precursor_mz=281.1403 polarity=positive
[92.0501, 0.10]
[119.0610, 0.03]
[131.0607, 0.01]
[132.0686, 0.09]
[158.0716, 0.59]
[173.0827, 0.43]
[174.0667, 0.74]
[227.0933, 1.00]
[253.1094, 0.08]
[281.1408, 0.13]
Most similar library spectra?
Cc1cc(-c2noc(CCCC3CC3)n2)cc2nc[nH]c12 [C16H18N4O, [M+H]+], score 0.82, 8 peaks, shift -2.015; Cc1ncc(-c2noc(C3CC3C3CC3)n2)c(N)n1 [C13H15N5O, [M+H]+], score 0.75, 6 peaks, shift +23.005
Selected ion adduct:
[M+H-NH3]+
Formula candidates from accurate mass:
C13H28FNOS2 (-0.2 ppm), C16H19N5O (+2.1 ppm), C12H24FNO6 (+2.7 ppm), C10H21F2N5O3 (-5.6 ppm), C15H23NO5 (+6.6 ppm); 19 CHNOPSFCl formulas within 10 ppm
Elemental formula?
C16H19N5O
Which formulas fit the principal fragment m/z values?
253.1094 C14H13N4O+, 227.0933 C12H11N4O+, 173.0827 C9H9N4+, 132.0686 C8H8N2+, 119.0610 C7H7N2+
Enter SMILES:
Cc1ccc2ncc(-c3noc(C4CCCC(N)C4)n3)n2c1
Compound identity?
rac-(1R,3S)-3-(3-{6-methylimidazo[1,2-a]pyridin-3-yl}-1,2,4-oxadiazol-5-yl)cyclohexan-1-amine
MS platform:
Bruker timsTOF Pro 2
Energy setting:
40 eV
Collision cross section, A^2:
116.8
